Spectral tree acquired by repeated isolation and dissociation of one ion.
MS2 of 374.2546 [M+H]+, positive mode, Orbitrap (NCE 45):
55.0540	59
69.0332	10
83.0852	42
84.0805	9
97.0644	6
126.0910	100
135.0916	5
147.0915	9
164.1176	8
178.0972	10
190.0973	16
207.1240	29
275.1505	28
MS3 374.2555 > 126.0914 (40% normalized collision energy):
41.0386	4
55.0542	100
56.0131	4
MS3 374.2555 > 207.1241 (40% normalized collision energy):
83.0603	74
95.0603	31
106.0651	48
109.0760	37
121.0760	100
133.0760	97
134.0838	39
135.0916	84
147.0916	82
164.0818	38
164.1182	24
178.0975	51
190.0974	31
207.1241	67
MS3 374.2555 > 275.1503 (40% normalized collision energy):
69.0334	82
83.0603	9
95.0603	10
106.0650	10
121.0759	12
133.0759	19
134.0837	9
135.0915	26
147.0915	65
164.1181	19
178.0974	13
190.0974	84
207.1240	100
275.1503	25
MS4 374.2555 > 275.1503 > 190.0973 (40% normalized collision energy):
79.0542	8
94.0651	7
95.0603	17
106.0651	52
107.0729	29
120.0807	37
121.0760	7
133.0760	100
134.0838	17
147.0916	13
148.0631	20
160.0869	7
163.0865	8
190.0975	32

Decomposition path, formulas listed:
C20H32N5O2+ -(C13H20N4O)-> C7H12NO+
C20H32N5O2+ -(C10H17NO)-> C10H15N4O+
C20H32N5O2+ -(C6H13N)-> C14H19N4O2+ -(C4H7NO)-> C10H12N3O+
Q: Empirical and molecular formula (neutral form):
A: C20H31N5O2
Q: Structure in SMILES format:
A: CC1CCN(C(=O)N2CC(CNC(=O)C3CC3)C(c3cncn3C)C2)CC1
